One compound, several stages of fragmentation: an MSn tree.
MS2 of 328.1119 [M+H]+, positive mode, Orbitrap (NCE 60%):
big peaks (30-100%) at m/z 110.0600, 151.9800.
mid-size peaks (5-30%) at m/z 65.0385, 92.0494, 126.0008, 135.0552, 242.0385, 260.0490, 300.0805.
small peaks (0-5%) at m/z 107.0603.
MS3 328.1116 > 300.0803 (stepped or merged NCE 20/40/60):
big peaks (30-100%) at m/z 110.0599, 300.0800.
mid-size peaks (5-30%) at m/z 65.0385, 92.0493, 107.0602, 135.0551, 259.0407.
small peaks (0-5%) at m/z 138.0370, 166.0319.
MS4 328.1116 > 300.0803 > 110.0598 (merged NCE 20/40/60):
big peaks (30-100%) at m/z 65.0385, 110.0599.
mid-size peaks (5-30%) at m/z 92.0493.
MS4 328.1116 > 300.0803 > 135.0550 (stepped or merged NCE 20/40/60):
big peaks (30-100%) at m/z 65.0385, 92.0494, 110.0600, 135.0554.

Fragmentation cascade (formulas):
C17H18N3O2S+ -(C2H4)-> C15H14N3O2S+
Candidate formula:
C17H17N3O2S
Proposed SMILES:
O=c1c2sccc2n(CC2CCC2)c(=O)n1Cc1ccccn1
